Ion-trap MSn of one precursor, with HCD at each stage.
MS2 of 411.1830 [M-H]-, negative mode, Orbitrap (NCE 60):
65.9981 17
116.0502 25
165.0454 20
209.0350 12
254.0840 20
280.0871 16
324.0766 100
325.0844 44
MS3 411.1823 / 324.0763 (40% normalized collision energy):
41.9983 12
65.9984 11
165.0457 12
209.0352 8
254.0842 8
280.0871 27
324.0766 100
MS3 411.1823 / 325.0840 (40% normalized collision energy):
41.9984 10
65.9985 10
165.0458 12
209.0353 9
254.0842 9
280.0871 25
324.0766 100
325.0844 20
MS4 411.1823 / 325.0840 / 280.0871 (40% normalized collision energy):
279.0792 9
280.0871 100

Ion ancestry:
C25H23N4O2-, minus C5H13N gives C20H10N3O2-
C25H23N4O2-, minus C5H12N gives C20H11N3O2-, minus CHO2 gives C19H10N3-
Q: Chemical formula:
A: C25H24N4O2
Q: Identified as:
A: bisindolylmaleimide i
Q: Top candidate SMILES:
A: c1(C2=C(c3cn(CCCN(C)C)c4ccccc34)C(=O)NC2=O)c[nH]c2ccccc12
